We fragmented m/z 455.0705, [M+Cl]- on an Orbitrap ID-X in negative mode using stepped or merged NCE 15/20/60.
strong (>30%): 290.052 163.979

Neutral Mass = 420.1016
Precursor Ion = C17H17ClFN6O4S-
Formula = C17H17FN6O4S
Groups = carboxylic acid; amide; thioether; benzene ring; imidazole; pyrimidine; aryl fluoride
Smiles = CC(=O)NC(CSc1nc2c(=O)[nH]c(N)nc2n1Cc1ccc(F)cc1)C(=O)O
